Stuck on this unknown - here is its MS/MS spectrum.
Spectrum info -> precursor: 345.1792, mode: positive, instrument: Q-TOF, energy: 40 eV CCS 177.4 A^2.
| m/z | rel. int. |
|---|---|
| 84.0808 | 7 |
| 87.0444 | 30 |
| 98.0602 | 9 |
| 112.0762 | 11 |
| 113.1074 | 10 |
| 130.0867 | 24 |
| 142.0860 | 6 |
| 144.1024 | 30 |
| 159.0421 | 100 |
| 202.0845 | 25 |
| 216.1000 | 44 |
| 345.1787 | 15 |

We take [M+H]+, so the intact neutral weighs 345.1792 - 1.0073 = 344.1719 Da.
Formula: C17H23F3N2O2, +2.2 ppm, RDBE 6 (one of 50 candidates at 10 ppm).
Explaining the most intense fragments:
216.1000 C11H13F3N+, loss of C6H11NO2
202.0845 C10H11F3N+, loss of C7H13NO2
159.0421 C8H6F3+, loss of C9H18N2O2
144.1024 C7H14NO2+, loss of C10H10F3N
87.0444 C4H7O2+, loss of C13H17F3N2
Possible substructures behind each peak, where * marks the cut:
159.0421 *Cc1ccc(C(F)(F)F)cc1
87.0444 *CCCC(=O)O
Hence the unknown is O=C(O)CCCN1CCCN(Cc2ccc(C(F)(F)F)cc2)CC1, corresponding to C17H23F3N2O2.
